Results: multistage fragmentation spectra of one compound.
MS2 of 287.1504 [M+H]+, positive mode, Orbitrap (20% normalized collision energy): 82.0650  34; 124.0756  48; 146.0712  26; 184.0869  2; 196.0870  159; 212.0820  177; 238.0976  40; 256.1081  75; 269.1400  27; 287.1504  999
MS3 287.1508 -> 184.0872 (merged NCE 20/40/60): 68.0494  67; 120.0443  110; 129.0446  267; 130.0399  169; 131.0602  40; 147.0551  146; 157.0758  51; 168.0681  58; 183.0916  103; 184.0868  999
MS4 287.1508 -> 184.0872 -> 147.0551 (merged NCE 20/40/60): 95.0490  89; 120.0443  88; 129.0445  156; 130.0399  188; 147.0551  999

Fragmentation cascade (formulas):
C15H19N4O2+ -(C4H9NO2)-> C11H10N3+
Determine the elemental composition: C15H18N4O2. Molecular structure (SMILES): CNC(=O)CC1CN(c2ncc3ccccc3n2)CC1O.
